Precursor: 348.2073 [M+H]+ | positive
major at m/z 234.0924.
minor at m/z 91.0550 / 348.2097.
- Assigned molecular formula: C22H25N3O
- Can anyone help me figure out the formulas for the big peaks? 234.0924 C16H12NO+
- Compute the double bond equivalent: 12
- Which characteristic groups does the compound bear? amide, secondary amine, benzene ring, indole, piperazine
- Common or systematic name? 1-benzyl-3-(3,3-dimethylpiperazine-1-carbonyl)-1H-indole
- Please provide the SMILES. CC1(C)CN(C(=O)c2cn(Cc3ccccc3)c3ccccc23)CCN1
- Which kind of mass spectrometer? Bruker timsTOF Pro 2
- Collision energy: 20 eV
- CCS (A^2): 186.7
